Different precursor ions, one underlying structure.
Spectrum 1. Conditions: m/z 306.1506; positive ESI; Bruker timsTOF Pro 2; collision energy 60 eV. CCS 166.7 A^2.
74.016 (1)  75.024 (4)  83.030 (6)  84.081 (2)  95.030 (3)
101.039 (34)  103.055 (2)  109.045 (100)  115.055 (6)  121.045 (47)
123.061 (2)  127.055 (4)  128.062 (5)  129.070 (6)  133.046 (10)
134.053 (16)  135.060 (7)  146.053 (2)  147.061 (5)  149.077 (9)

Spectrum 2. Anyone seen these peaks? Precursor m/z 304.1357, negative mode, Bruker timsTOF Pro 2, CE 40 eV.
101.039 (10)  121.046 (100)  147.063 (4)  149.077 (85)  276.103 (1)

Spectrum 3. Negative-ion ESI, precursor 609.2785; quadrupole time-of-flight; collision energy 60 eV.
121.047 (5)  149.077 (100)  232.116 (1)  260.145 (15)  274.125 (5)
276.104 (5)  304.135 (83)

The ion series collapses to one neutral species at 305.1433 from 306.1506 as [M+H]+, 305.1430 from 304.1357 as [M-H]-, 305.1429 from 609.2785 as [2M-H]-.
FORMULA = C17H20FNO3
FRAGMENTS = from the [M+H]+ precursor, 149.077 C10H10F+, 134.053 C9H7F+, 133.046 C9H6F+, 121.045 C8H6F+, 109.045 C7H6F+
NAME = 1-[1-(3-fluorophenyl)cyclobutanecarbonyl]-3-methylpyrrolidine-3-carboxylic acid
SMILES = CC1(C(=O)O)CCN(C(=O)C2(c3cccc(F)c3)CCC2)C1
